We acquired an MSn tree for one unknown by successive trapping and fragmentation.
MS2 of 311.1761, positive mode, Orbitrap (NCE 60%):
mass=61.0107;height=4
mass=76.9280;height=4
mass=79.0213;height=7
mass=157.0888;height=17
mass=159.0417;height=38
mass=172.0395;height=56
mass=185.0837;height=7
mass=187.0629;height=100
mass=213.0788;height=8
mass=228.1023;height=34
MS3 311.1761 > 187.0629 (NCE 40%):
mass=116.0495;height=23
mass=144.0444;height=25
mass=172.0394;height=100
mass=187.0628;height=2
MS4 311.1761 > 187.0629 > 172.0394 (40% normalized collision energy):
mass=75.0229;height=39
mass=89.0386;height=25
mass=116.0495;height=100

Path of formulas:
C19H23N2O2+ -(C8H14N)-> C11H9NO2+ -(CH3)-> C10H6NO2+
Adduct	[M+H-H2O]+
Formula	C19H24N2O3
Smiles	c1cc2c(cc1OC)c(C(=O)NCC(O)C1CC1)c(C)n2C1CC1
